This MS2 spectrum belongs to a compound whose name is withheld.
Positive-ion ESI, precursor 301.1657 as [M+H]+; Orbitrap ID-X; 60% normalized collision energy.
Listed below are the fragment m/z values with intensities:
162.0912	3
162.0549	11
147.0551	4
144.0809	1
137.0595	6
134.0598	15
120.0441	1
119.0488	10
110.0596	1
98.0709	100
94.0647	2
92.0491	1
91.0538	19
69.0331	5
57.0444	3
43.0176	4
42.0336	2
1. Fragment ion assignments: 162.0549 C9H8NO2+, 147.0551 C8H7N2O+, 134.0598 C8H8NO+, 119.0488 C8H7O+, 98.0709 C4H8N3+, 91.0538 C7H7+, 69.0331 C4H5O+, 43.0176 C2H3O+
2. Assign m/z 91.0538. C7H7+
3. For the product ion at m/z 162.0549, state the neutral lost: C7H13N3
4. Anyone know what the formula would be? C16H20N4O2
5. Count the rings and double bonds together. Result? 9
6. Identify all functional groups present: amide, ketone, benzene ring
7. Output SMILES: CC(=O)c1cccc(NC(=O)CC(C)n2nc(C)nc2C)c1
